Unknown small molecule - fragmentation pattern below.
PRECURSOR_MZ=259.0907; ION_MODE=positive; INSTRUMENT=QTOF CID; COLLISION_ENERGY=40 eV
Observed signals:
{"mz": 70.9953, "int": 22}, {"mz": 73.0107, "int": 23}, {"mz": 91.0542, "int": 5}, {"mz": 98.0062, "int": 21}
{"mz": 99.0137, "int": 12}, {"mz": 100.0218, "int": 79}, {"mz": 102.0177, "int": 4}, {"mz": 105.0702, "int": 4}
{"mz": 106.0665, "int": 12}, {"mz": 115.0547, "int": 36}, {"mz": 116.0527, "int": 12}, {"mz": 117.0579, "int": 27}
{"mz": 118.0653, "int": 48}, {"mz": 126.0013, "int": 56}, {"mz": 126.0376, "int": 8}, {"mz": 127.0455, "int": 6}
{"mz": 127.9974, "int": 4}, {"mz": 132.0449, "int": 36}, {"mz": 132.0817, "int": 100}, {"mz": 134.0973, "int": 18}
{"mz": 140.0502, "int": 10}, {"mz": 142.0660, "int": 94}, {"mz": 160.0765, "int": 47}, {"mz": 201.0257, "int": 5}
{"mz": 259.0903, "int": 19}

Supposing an [M+H]+ ion, M works out to 259.0907 - 1.0073 = 258.0834 Da.
Entry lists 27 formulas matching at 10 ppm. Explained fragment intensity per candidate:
C11H15FN2O2S -1.6 ppm, 84%
C6H16ClFN6S +1.8 ppm, 71%
C14H14N2OS +2.9 ppm, 97%
C7H11FN8S +8.8 ppm, 77%
Record: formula C14H14N2OS; mass accuracy +2.9 ppm; RDBE 9; chosen by fragment support.
Product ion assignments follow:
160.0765 C10H10NO+, loss of C4H5NS
142.0660 C10H8N+, loss of C4H7NOS
132.0817 C9H10N+, loss of C5H5NOS
132.0449 C8H6NO+, loss of C6H9NS
126.0013 C5H4NOS+, loss of C9H11N
118.0653 C8H8N+, loss of C6H7NOS
117.0579 C8H7N+, loss of C6H8NOS
115.0547 C9H7+, loss of C5H8N2OS
100.0218 C4H6NS+, loss of C10H9NO
ID: n1csc(C(=O)N2c3ccccc3CC2C)c1C  FORMULA: C14H14N2OS
